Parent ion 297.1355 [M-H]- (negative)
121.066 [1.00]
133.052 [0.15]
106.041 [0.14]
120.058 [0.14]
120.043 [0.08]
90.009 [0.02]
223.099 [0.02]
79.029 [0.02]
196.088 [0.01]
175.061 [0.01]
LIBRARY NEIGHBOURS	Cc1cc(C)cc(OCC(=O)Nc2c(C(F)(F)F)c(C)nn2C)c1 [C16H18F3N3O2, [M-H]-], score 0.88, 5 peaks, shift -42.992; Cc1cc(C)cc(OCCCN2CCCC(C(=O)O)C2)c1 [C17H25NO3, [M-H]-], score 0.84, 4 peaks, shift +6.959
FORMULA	C16H18N4O2
SMILES	Cc1cc(C)cc(OCC(=O)Nc2c(C#N)c(C)nn2C)c1
INSTRUMENT	Bruker timsTOF Pro 2
COLLISION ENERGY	60 eV
CCS	186.1
